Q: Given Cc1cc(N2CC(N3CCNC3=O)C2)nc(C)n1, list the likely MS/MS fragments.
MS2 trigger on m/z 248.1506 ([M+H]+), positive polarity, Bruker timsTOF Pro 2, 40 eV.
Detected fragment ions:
STRONG, over 30%: 136.0874
MEDIUM, 5 to 30%: 162.1030, 95.0613
WEAK, up to 5%: 150.1032, 125.0714, 124.0876, 121.0763, 109.0767, 107.0612, 99.0560, 94.0656, 80.0503
